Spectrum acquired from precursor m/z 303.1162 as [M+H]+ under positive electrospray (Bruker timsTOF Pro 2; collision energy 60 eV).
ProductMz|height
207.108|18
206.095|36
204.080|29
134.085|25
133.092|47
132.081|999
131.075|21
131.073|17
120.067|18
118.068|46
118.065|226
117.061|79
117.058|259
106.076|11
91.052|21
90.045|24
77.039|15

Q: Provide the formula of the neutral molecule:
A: C16H18N2O2S
Q: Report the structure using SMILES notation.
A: Cc1ccc2c(c1)N(Cc1ccccc1S(N)(=O)=O)CC2
